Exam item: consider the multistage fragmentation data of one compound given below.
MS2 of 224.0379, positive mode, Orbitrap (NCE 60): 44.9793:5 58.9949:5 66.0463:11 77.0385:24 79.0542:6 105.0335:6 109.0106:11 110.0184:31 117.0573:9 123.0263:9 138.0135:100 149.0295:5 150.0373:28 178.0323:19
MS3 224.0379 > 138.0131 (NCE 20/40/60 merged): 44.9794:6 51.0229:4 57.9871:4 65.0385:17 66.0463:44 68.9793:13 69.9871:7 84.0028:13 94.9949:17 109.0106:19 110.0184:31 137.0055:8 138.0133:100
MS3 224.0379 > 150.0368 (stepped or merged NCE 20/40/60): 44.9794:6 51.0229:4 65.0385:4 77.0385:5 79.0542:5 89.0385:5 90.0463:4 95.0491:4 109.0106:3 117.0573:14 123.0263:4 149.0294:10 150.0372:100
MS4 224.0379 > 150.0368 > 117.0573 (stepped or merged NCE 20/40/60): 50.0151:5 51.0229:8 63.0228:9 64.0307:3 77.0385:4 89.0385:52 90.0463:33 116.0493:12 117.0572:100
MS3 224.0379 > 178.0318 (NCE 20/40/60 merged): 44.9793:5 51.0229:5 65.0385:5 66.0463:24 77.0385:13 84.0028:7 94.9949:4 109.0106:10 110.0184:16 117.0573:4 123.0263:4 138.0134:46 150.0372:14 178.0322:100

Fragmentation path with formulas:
C10H10NO3S+ -(C2H2O3)-> C8H8NS+ -(HS)-> C8H7N+
C10H10NO3S+ -(CH2O2)-> C9H8NOS+
Question: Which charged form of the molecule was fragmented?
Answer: [M+H]+
Question: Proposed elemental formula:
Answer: C10H9NO3S
Question: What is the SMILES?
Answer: Cc1sc(CC(=O)O)nc1-c1ccco1
